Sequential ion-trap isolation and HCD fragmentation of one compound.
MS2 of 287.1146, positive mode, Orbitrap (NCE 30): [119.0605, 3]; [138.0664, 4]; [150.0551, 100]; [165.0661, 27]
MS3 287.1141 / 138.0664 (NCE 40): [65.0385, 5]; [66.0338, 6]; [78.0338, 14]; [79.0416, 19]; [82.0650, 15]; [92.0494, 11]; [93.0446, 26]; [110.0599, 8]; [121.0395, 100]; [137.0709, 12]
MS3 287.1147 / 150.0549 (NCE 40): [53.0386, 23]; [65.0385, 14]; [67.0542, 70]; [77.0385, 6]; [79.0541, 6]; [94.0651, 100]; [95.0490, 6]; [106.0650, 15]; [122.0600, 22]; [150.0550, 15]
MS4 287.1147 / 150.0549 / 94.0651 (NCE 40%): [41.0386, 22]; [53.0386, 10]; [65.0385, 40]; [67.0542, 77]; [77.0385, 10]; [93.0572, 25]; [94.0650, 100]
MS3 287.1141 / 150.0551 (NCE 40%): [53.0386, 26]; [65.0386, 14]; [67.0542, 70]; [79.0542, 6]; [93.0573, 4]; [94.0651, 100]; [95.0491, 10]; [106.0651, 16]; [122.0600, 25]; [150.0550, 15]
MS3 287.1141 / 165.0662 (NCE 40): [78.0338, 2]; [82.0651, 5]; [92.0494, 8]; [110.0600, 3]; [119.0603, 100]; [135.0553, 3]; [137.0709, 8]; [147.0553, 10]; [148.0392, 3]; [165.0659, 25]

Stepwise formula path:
C14H15N4O3+, minus C8H7NO2 gives C6H8N3O+
C14H15N4O3+, minus C6H7N3O gives C8H8NO2+, minus C2O2 gives C6H8N+
C14H15N4O3+, minus C6H6N2O gives C8H9N2O2+
Question: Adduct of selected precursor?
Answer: [M+H]+
Question: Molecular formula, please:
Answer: C14H14N4O3
Question: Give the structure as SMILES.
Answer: Cc1ncc(CO)c(C=NNC(=O)c2ccncc2)c1O
Question: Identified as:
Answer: Pyridoxal isonicotinoyl hydrazone
